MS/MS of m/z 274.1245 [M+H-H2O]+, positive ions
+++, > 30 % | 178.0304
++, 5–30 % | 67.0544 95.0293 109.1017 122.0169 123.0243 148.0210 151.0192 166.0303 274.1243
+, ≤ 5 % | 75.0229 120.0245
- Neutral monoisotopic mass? 291.1271
- What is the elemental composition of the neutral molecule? C16H18FNO3
- Peak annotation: 178.0304 C9H5FNO2+, 151.0192 C8H4FO2+, 109.1017 C8H13+
- Putative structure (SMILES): O=C1c2ccc(F)cc2C(=O)N1CC(O)CC1CCCC1
- Instrument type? Bruker timsTOF Pro 2
- Collision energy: stepped 20/40/60 eV
- Collision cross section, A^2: 158.5
